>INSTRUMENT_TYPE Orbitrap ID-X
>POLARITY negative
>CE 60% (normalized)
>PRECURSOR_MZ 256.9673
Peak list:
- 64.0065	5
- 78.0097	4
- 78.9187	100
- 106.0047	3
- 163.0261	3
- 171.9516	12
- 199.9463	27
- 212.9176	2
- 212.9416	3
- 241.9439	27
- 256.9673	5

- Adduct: [M-H]-
- Exact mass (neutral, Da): 257.9752
- Identify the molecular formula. C7H7BrN4O2
- Substructure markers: 78.9187 = bromide
- Class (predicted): Imidazopyrimidines / Purines and purine derivatives
- Library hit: 8-Bromotheophylline
- Assigned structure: O=c1c2[nH]c(Br)nc2n(C)c(=O)n1C
